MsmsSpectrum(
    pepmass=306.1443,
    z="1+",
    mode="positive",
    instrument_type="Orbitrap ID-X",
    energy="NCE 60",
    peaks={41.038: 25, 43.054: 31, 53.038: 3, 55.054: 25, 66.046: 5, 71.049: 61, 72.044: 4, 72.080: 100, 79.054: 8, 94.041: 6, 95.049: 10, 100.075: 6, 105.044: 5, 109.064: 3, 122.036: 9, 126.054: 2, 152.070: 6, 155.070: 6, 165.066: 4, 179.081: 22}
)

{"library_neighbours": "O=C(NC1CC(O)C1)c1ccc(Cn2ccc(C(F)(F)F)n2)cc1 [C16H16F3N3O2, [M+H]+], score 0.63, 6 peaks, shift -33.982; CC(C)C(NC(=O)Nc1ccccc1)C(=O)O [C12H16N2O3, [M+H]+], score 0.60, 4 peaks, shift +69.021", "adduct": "[M+H]+", "candidate_formulas": "C13H21F2N3OS (-1.0 ppm), C15H19N3O4 (-1.7 ppm), C14H22F2NO2P (+4.6 ppm); 13 CHNOPSFCl formulas within 5 ppm", "formula": "C15H19N3O4", "precursor_ion": "C15H20N3O4+", "smiles": "COc1ccc(-c2noc(CNC(=O)C(C)C)n2)cc1OC"}
